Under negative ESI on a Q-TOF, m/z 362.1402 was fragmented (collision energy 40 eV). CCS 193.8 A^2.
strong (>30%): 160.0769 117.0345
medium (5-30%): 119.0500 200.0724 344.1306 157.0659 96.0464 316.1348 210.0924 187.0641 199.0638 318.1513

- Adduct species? [M-H]-
- Dominant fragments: 160.0769 C10H10NO-; 119.0500 C8H7O-; 117.0345 C8H5O-
- Can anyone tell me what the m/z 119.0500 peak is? C8H7O-
- Suggest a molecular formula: C22H21NO4
- Total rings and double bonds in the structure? 13
- Substructures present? carboxylic acid; amide; benzene ring; furan
- Structure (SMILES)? CC(NC(=O)CC1(C(=O)O)Cc2ccccc2C1)c1cc2ccccc2o1
